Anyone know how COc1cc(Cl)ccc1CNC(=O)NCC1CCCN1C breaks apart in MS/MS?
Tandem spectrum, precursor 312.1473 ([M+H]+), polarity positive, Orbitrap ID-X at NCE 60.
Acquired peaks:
strong (>30%): 98.0962 [C6H12N+]
medium (5-30%): 70.0649 [C4H8N+] 141.1022 [C7H13N2O+] 125.0151 [C7H6Cl+] 155.0258 [C8H8ClO+] 96.0806 [C6H10N+]
weak (<5%): 44.0493 [C2H6N+] 55.0540 [C4H7+] 56.0493 [C3H6N+] 143.0259 [C7H8ClO+]
